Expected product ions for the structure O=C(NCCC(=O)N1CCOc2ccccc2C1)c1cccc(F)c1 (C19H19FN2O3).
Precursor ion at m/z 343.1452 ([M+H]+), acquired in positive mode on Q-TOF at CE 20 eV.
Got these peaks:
- high (> 30 %): 150.0923, 194.0620
- mid (5–30 %): 98.0609, 123.0250, 152.0517, 204.1026, 237.1041, 343.1460
- low (≤ 5 %): 133.0657
